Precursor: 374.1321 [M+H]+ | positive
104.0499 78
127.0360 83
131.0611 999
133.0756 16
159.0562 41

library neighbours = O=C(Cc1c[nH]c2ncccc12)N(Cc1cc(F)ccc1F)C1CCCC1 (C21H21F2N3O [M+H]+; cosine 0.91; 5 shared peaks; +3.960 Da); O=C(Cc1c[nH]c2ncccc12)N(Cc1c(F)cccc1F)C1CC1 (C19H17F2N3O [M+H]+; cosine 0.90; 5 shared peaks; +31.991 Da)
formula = C19H17F2N3O3
smiles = O=C(O)CCN(Cc1cccc(F)c1F)C(=O)Cc1c[nH]c2ncccc12
instrument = Bruker timsTOF Pro 2
collision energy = 60 eV
ccs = 187.3
